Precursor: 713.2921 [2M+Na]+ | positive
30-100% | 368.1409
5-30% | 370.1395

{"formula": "C18H23N3O2S", "instrument": "Bruker timsTOF Pro 2", "collision_energy": "20 eV", "ccs": "252.1"}
